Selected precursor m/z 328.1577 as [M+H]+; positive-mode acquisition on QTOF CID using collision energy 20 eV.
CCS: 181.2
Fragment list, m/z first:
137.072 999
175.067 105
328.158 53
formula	C17H18FN5O
fragments	175.067 C10H8FN2+, 137.072 C7H9N2O+
name	3-ethyl-N-{[1-(4-fluorophenyl)-1H-pyrazol-3-yl]methyl}-1-methyl-1H-pyrazole-4-carboxamide
smiles	CCc1nn(C)cc1C(=O)NCc1ccn(-c2ccc(F)cc2)n1
